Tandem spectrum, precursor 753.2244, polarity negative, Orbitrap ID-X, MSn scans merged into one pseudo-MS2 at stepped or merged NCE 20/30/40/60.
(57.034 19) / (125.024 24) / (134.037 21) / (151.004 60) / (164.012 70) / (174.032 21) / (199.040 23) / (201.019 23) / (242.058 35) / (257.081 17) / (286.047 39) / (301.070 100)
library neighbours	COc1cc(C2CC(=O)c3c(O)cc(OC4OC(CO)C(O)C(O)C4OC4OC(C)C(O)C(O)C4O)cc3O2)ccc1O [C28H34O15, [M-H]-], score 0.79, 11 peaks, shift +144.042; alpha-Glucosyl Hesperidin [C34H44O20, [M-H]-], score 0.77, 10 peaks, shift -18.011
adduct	[M-H]-
neutral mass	754.2320
formula	C34H42O19
precursor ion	C34H41O19-
rdbe	14
smiles	COc1cc(C2CC(=O)c3c(O)cc(OC4OC(COC(=O)CC(C)(O)CC(=O)O)C(O)C(O)C4OC4OC(C)C(O)C(O)C4O)cc3O2)ccc1O
